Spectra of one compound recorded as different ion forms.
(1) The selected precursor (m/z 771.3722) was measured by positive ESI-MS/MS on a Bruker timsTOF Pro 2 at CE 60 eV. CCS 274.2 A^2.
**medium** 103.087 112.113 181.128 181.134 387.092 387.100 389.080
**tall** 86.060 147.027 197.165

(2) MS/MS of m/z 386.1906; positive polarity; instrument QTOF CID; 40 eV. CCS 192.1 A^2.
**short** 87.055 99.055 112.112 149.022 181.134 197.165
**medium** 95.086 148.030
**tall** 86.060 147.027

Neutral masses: 385.1825 from 771.3722 as [2M+H]+, 385.1833 from 386.1906 as [M+H]+.
1. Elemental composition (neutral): C21H27N3O2S
2. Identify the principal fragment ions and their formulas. from the [2M+H]+ precursor, 197.165 C11H21N2O+, 181.134 C10H17N2O+, 147.027 C9H7S+, 112.113 C7H14N+, 86.060 C4H8NO+
3. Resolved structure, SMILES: CC(=O)N1CCN(C(=O)NCc2csc3ccccc23)CC12CCCCC2
4. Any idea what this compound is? 1-acetyl-N-[(1-benzothiophen-3-yl)methyl]-1,4-diazaspiro[5.5]undecane-4-carboxamide
